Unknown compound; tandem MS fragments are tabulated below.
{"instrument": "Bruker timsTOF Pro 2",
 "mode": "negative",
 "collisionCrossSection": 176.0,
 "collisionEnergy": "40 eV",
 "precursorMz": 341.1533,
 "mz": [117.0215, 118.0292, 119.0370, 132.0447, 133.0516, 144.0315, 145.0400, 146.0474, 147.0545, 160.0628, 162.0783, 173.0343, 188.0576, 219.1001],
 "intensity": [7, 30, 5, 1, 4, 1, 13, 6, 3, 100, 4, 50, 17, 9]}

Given [M-H]-, one obtains M = 341.1533 + 1.0073 = 342.1606 Da.
55 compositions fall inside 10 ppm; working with C17H19FN6O (+0.4 ppm; RDBE 11).
Observed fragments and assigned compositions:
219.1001 C9H11N6O-, loss of C8H7F
188.0576 C8H6N5O-, loss of C9H12FN
173.0343 C7H3N5O-, loss of C10H15FN
162.0783 C7H8N5-, loss of C10H10FNO
160.0628 C7H6N5-, loss of C10H12FNO
146.0474 C6H4N5-, loss of C11H14FNO
133.0516 C6H5N4-, loss of C11H13FN2O
Structural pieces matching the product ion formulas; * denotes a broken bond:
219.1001 *N(C)C(=O)CN(C)c1ncnc2nc[nH]c12
188.0576 *C(=O)CN(C)c1ncnc2nc[nH]c12
173.0343 *C(=O)CN(*)c1ncnc2nc[nH]c12
162.0783 *CN(C)c1ncnc2nc[nH]c12
Output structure CN(CCc1ccc(F)cc1)C(=O)CN(C)c1ncnc2nc[nH]c12, formula C17H19FN6O.
